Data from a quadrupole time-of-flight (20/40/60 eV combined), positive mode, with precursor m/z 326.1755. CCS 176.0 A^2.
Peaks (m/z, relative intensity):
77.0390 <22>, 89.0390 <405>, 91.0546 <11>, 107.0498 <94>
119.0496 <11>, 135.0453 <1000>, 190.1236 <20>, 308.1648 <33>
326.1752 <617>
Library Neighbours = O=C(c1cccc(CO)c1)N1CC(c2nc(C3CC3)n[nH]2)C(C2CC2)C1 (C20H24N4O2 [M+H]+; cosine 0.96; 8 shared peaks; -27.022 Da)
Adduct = [M+H]+
Candidate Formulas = C20H23NO3 (+1.3 ppm), C15H26F3NOS (-1.5 ppm), C15H23F4NO2 (+5.3 ppm), C11H28N5O2PS (-5.9 ppm); 30 CHNOPSFCl formulas within 10 ppm
Formula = C20H23NO3
Fragments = 308.1648 C20H22NO2+; 135.0453 C8H7O2+; 107.0498 C7H7O+; 89.0390 C7H5+
Rdbe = 10
Smiles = COc1ccc2c(c1)C(C)CN(C(=O)c1cccc(CO)c1)CC2
